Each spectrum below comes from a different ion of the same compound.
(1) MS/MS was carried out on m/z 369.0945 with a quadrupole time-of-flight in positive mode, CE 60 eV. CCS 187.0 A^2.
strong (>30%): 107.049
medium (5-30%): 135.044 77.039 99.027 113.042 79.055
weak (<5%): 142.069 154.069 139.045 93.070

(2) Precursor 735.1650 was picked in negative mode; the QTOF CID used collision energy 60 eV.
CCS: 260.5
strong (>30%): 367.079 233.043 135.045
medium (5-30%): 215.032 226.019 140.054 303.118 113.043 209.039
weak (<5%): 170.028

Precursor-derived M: 368.0872 from 369.0945 as [M+H]+, 368.0861 from 735.1650 as [2M-H]-.
{"formula": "C16H20N2O4S2", "fragments": "from the [M+H]+ precursor, 135.044 C8H7O2+, 113.042 C6H9S+, 107.049 C7H7O+, 79.055 C6H7+, 77.039 C6H5+", "smiles": "CC(C)(C)c1csc(CNS(=O)(=O)Cc2ccc(C(=O)O)cc2)n1"}
